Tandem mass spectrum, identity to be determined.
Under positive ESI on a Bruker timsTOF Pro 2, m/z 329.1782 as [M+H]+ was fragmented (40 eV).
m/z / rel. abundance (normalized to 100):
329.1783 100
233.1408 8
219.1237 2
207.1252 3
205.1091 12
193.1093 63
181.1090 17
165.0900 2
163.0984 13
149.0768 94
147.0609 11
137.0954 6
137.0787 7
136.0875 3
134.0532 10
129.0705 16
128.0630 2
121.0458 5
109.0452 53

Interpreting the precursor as [M+H]+ gives M = 329.1782 - 1.0073, i.e. 328.1709 Da.
Formula: C18H21FN4O, +3.0 ppm, RDBE 10 (one of 38 candidates at 10 ppm).
Subformula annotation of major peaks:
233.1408 C12H17N4O+, loss of C6H5F
205.1091 C10H13N4O+, loss of C8H9F
193.1093 C9H13N4O+, loss of C9H9F
181.1090 C8H13N4O+, loss of C10H9F
163.0984 C8H11N4+, loss of C10H11FO
149.0768 C10H10F+, loss of C8H12N4O
147.0609 C10H8F+, loss of C8H14N4O
134.0532 C9H7F+, loss of C9H15N4O
109.0452 C7H6F+, loss of C11H16N4O; fluorobenzyl
All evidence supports C18H21FN4O with the connectivity Fc1cccc(C2CCCN2c2cc(N3CCOCC3)ncn2)c1.
